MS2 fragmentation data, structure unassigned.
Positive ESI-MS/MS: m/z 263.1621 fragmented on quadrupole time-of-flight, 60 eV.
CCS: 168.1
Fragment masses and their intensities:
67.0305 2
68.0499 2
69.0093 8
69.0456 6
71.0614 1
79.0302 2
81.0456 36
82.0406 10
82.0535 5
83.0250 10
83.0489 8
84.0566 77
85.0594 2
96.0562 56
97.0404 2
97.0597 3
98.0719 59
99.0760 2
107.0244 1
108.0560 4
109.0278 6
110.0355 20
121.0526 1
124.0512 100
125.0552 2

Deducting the [M+H]+ adduct from the precursor gives 263.1621 - 1.0073 = 262.1548 Da.
Only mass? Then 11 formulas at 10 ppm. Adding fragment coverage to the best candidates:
C14H21F3O +1.4 ppm, 80%
C9H19FN6O2 -2.0 ppm, 95%
C12H18N6O +2.3 ppm, 98%
C10H23N4O2P -4.0 ppm, 68%
C16H22O3 -7.9 ppm, 80%
Looks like C12H18N6O is the answer: fragments fit, +2.3 ppm, RDBE 7.
Product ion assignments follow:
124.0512 C5H6N3O+, loss of C7H13N3
110.0355 C4H4N3O+, loss of C8H15N3
98.0719 C4H8N3+, loss of C8H11N3O
96.0562 C4H6N3+, loss of C8H13N3O
84.0566 C3H6N3+, loss of C9H13N3O
82.0406 C3H4N3+, loss of C9H15N3O
81.0456 C4H5N2+, loss of C8H14N4O
Substructures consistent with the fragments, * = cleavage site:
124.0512 *C(=O)Nc1cc(C)n[nH]1
98.0719 *Nc1cc(C)n[nH]1
96.0562 *Nc1cc(C)n[nH]1
81.0456 *c1cc(C)n[nH]1
The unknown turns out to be 1-(1-tert-butyl-1H-pyrazol-4-yl)-3-(3-methyl-1H-pyrazol-5-yl)urea; its formula is C12H18N6O and its SMILES is Cc1cc(NC(=O)Nc2cnn(C(C)(C)C)c2)[nH]n1.
